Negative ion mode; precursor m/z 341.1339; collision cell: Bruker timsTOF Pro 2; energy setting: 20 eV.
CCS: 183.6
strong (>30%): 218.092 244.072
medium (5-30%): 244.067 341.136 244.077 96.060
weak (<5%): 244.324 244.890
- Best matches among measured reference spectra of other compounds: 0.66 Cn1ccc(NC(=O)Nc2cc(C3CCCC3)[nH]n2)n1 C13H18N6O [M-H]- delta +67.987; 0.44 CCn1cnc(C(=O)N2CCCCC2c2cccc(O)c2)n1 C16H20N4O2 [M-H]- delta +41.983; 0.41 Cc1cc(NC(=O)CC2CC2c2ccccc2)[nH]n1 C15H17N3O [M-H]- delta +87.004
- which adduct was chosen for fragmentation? [M-H]-
- Which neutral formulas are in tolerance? C14H17F3N6O (-1.2 ppm), C11H27ClN6S2 (-4.5 ppm), C11H19ClN10O (-5.9 ppm); 65 CHNOPSFCl formulas within 10 ppm
- What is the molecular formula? C14H17F3N6O
- Which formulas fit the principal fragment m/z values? 244.072 C10H9F3N3O-; 218.092 C9H11F3N3-
- How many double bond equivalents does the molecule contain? 8
- Annotation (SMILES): Cn1cc(NC(=O)NCC2CCc3nc(C(F)(F)F)cn3C2)cn1
